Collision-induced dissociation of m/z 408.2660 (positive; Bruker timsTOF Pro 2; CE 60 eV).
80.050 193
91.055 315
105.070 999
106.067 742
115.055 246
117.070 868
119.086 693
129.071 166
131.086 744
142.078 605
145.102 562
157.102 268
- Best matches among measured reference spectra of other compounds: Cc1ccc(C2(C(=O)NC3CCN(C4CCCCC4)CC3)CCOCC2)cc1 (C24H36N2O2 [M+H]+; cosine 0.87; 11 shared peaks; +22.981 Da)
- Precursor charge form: [M+H]+
- Enter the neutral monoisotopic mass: 407.2573
- Formula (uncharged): C25H33N3O2
- Formula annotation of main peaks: 145.102 C11H13+, 142.078 C11H10+, 131.086 C10H11+, 119.086 C9H11+, 117.070 C9H9+, 106.067 C7H8N+, 105.070 C8H9+, 91.055 C7H7+
- Anyone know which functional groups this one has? amide; tertiary amine; benzene ring; pyridine; piperidine
- What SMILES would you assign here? Cc1ccccc1C1(C(=O)NC2CCN(C(C)c3ccncc3)CC2)CCOCC1
- Compound: 4-(2-methylphenyl)-N-{1-[1-(pyridin-4-yl)ethyl]piperidin-4-yl}oxane-4-carboxamide
